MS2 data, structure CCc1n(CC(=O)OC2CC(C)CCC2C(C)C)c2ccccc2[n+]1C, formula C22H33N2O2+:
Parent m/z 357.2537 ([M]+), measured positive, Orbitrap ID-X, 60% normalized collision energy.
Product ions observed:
# dominant
219.1132
# intermediate
204.0897	173.1075	160.0995	145.0760
# minor
174.1154	191.0818	159.0917	146.0839
